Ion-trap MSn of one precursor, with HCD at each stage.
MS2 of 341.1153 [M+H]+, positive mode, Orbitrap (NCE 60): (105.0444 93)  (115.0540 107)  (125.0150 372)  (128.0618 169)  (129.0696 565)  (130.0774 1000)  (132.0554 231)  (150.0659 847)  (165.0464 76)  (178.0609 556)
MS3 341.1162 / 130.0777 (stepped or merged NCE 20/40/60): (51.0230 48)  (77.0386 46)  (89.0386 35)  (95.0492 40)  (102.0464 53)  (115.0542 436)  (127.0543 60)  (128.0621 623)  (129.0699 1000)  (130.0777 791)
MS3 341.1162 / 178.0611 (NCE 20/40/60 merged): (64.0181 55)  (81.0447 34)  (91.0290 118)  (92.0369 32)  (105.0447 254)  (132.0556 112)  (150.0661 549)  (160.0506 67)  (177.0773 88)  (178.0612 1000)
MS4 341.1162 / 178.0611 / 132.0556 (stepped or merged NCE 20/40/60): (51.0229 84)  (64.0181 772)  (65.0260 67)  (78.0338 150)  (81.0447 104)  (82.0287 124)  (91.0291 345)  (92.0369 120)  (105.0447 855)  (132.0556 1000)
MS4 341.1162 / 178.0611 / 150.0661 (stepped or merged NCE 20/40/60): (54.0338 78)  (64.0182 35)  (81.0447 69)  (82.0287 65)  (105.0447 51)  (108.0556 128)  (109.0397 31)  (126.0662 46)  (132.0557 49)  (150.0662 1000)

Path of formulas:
C18H18ClN4O+, minus C8H8ClN4O gives C10H10+
Formula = C18H17ClN4O
Smiles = Cc1nc2nccc(C(=O)NC3CC(c4ccc(Cl)cc4)C3)c2[nH]1
Name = 2-methyl-N-[(1r,3r)-3-(4-chlorophenyl)cyclobutyl]-3H-imidazo[4,5-b]pyridine-7-carboxamide
